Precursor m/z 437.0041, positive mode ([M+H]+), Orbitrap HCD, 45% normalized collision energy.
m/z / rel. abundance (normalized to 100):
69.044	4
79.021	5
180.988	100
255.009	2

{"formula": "C20H15Cl3N2OS", "smiles": "Clc1ccc(C(Cn2ccnc2)OCc2csc3c(Cl)cccc23)c(Cl)c1", "name": "Sertaconazole"}
